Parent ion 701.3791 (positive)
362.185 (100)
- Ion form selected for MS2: [2M+Na]+
- Elemental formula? C20H25N3O2
- Instrument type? Bruker timsTOF Pro 2
- Energy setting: 20/40/60 eV combined
- Collision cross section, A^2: 257.8
